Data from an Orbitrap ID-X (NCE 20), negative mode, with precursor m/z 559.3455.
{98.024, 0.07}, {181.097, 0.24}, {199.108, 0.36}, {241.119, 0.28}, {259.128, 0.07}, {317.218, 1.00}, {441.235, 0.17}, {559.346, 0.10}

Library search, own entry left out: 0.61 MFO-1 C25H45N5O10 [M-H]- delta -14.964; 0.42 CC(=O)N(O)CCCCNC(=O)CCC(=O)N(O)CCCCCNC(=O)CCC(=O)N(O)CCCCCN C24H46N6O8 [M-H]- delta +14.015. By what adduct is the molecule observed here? [M-H]-. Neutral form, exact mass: 560.3534. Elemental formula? C25H48N6O8. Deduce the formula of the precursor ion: C25H47N6O8-. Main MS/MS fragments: 441.235 C20H33N4O7-; 317.218 C14H29N4O4-; 241.119 C11H17N2O4-. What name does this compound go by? deferoxamine. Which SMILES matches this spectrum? CC(=O)N(O)CCCCCNC(=O)CCC(=O)N(O)CCCCCNC(=O)CCC(=O)N(O)CCCCCN.
